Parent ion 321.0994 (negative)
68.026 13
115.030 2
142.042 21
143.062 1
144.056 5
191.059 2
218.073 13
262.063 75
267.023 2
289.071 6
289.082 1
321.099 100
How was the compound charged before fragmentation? [M-H]-
Possible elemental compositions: C17H14N4O3 (+0.3 ppm), C17H17ClF2N2 (+5.7 ppm), C9H19ClN8OS (-7.5 ppm), C11H22ClF3N2OS (-8.3 ppm), C7H17F3N6O3S (+9.9 ppm); 63 CHNOPSFCl formulas within 10 ppm
Which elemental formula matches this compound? C17H14N4O3
Which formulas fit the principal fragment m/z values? 289.071 C16H9N4O2-; 144.056 C8H6N3-; 142.042 C8H4N3-; 68.026 C2H2N3-
Resolved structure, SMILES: COC(=O)c1ccccc1NC(=O)c1cccc(-n2cncn2)c1
Library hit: methyl 2-[3-(1H-1,2,4-triazol-1-yl)benzamido]benzoate
Which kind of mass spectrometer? Bruker timsTOF Pro 2
Which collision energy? stepped 20/40/60 eV
CCS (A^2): 175.2
